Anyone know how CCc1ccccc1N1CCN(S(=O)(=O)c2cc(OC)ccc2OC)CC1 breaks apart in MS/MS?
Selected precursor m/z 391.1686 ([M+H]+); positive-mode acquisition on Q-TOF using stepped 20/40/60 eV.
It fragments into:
mz: 391.1689,190.1472,189.1391,160.1122,148.1128,146.0971,133.0892,118.0656
Intensity: 41,11,3,3,100,2,11,10
label: C20H27N2O4S+,C12H18N2+,C12H17N2+,C11H14N+,C10H14N+,C10H12N+,C9H11N+,C8H8N+
CCS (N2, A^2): 191.0
